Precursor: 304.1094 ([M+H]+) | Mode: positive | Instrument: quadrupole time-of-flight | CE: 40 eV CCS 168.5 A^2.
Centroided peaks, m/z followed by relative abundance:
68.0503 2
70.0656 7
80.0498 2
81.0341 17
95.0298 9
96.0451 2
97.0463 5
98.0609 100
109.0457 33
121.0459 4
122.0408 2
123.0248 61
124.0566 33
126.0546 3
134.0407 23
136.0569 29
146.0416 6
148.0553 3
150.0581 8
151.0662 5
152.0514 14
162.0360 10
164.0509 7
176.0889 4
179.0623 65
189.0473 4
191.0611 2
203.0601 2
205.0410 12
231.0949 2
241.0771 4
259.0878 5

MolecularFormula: C15H14FN3O3. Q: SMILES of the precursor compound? NC(=O)C1CCC1C(=O)Nc1cc(-c2ccc(F)cc2)on1.
